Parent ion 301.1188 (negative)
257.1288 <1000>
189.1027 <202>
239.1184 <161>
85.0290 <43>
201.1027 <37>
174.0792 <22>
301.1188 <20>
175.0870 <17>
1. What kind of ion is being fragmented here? [M-H]-
2. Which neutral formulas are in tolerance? C16H18N2O4 (-1.9 ppm), C8H20ClFN6O3 (-2.9 ppm), C7H17F3N8S (+3.9 ppm); 19 CHNOPSFCl formulas within 5 ppm
3. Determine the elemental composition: C16H18N2O4
4. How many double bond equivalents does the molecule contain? 9
5. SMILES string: O=C1CCCCN1c1cccc(NC(=O)C2(C(=O)O)CC2)c1
6. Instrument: Orbitrap ID-X
7. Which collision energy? 30% (normalized)
